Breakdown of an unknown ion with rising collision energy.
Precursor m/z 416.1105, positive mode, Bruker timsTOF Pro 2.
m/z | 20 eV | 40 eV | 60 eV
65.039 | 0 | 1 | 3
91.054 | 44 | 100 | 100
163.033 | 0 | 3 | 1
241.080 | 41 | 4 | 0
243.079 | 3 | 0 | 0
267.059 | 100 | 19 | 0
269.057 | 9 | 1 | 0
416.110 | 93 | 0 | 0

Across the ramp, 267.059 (C15H11N2OS+) is the base peak at the low end and 91.054 (C7H7+) at the high end.
{"adduct": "[M+H]+", "fragments": "267.059 C15H11N2OS+; 241.080 C14H13N2S+; 91.054 C7H7+", "formula": "C20H21N3O3S2", "smiles": "N(C(=O)c1cn(Cc2ccccc2)nc1-c1cccs1)C1(C)CCS(=O)(=O)C1", "name": "1-benzyl-N-(3-methyl-1,1-dioxo-1lambda6-thiolan-3-yl)-3-(thiophen-2-yl)-1H-pyrazole-4-carboxamide"}
